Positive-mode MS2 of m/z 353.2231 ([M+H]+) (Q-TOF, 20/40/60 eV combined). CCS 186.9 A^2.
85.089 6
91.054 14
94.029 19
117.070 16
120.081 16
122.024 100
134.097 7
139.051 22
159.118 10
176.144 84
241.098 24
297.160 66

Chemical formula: C22H28N2O2
Interpreted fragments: 297.160 C18H21N2O2+; 241.098 C14H13N2O2+; 176.144 C12H18N+; 139.051 C6H7N2O2+; 122.024 C6H4NO2+
Diagnostic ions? 91.054 = benzyl/tropylium
Resolved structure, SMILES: CC(C)(C)n1cccc(C(=O)NC2(Cc3ccccc3)CC2(C)C)c1=O
